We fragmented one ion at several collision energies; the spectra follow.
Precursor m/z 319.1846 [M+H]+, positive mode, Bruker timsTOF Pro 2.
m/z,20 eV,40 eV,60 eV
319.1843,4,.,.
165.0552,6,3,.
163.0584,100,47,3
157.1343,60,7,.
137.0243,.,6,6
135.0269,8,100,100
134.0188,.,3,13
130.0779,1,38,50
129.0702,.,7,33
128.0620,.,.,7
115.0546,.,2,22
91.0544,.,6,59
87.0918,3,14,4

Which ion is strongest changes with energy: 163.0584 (C10H11S+) at the low end, 135.0269 (C8H7S+) at the high end.
{"formula": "C18H26N2OS", "smiles": "CC(C)C(=O)N1CCC(NC2CCCSc3ccccc32)C1"}
